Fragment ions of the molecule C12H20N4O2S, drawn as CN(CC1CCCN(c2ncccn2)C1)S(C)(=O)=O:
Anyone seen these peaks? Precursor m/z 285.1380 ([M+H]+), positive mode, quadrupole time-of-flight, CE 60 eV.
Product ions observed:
      m/z Abundance Annotation
   79.030        39   C4H3N2+
   80.050        15    C5H6N+
   81.045        19   C4H5N2+
   95.061        22
   96.056        16   C4H6N3+
  107.061         8   C6H7N2+
  108.057        52   C5H6N3+
  120.057        31   C6H6N3+
  122.072       100   C6H8N3+
  133.065        12
  134.073        76   C7H8N3+
  146.072        21   C8H8N3+
  148.088        38  C8H10N3+
  160.088        66  C9H10N3+
  162.104        16  C9H12N3+
  174.103        10 C10H12N3+
